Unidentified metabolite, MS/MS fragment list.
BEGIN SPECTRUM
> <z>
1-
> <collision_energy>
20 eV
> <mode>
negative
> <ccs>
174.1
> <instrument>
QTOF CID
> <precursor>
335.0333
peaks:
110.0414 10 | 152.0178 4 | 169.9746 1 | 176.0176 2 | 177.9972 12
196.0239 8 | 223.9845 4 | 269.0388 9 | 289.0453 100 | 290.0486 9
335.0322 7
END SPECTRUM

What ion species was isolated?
[M-H]-
Proposed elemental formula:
C15H13FN2O2S2
Can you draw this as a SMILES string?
O=C(c1ccsc1)N1CSCC1C(=O)Nc1ccccc1F
